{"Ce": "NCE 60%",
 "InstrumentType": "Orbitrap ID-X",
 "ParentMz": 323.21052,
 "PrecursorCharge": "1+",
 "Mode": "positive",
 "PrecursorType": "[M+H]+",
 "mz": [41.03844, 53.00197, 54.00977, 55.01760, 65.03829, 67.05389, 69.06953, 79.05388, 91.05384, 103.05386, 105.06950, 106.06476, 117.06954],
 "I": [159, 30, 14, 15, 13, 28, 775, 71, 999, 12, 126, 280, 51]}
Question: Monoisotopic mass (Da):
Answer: 322.2045
Question: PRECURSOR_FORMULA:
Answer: C21H27N2O+
Question: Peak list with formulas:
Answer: 106.06476 C7H8N+, 91.05384 C7H7+, 69.06953 C5H9+
Question: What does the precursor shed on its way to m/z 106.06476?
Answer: C14H19NO
Question: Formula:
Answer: C21H26N2O
Question: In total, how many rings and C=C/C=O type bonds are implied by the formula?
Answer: 10
Question: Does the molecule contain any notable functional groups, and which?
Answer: amide; primary amine; benzene ring
Question: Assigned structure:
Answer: CC(C1CC1)N(Cc1ccccc1)C(=O)CC(N)c1ccccc1
